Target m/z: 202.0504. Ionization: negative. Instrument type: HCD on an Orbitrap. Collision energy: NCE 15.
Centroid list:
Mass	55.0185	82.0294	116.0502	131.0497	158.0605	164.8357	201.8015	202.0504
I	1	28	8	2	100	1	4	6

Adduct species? [M-H]-. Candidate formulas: C6H10ClN5O (+1.4 ppm), C9H11F2NS (-1.7 ppm), C5H10N5O2P (+2.3 ppm), C11H9NO3 (-2.8 ppm), C6H9F4NO2 (+3.6 ppm). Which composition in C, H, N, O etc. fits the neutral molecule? C11H9NO3. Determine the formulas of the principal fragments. 158.0605 C10H8NO-; 116.0502 C8H6N-; 82.0294 C4H4NO-. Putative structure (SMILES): Cc1onc(-c2ccccc2)c1C(=O)O.
